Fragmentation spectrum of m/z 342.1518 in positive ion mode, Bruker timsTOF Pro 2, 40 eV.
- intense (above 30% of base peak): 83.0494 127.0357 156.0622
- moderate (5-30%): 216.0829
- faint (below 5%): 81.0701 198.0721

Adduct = [M+H]+
Formula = C17H21F2NO4
Fragments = 216.0829 C10H12F2NO2+; 198.0721 C10H10F2NO+; 156.0622 C8H8F2N+; 127.0357 C7H5F2+; 83.0494 C5H7O+
Groups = carboxylic acid, amide, benzene ring, aryl fluoride
Smiles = O=C(O)CCN(Cc1cccc(F)c1F)C(=O)CC1CCOCC1
